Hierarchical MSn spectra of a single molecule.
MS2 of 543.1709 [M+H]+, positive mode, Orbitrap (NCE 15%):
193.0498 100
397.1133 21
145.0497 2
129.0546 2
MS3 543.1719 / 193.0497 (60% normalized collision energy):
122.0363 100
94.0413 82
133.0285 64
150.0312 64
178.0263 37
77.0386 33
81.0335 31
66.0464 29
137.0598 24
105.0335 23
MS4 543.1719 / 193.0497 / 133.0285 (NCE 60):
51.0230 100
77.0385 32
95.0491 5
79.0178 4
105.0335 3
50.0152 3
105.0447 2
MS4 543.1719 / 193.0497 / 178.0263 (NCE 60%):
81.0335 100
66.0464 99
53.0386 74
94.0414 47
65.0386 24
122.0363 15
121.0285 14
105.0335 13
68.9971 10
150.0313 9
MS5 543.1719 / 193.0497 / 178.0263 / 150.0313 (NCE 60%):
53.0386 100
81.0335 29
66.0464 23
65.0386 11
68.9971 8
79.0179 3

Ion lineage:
C24H31O14+, minus C14H22O10 gives C10H9O4+, minus C2H4O2 gives C8H5O2+
C24H31O14+, minus C14H22O10 gives C10H9O4+, minus CH3 gives C9H6O4+, minus CO gives C8H6O3+
Question: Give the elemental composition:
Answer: C24H30O14
Question: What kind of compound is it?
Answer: Coumarin glycosides
Question: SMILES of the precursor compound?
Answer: COc1cc2ccc(=O)oc2cc1OC1OC(COC2OC(C)C(O)C(O)C2O)C(O)C(OC(C)=O)C1O
